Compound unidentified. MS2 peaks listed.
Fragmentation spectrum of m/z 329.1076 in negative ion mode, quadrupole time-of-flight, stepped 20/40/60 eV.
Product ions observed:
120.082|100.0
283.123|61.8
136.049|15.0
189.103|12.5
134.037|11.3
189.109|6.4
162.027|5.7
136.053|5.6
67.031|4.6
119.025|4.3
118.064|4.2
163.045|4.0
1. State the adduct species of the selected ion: [M-H]-
2. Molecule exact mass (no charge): 330.1150
3. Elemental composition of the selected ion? C16H17N4O2S-
4. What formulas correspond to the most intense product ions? 283.123 C15H15N4O2-; 189.103 C11H13N2O-; 120.082 C8H10N-
5. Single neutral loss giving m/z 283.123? CH2S
6. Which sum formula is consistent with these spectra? C16H18N4O2S
7. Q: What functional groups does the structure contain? amide, thioether, benzene ring, pyrazole
8. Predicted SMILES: c1(C)cc(NC(=O)C2CSCN2C(=O)c2cc[nH]n2)ccc1C
